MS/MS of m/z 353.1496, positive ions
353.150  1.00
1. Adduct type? [M+H]+
2. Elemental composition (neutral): C20H20N2O4
3. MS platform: Orbitrap ID-X
4. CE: NCE 20%
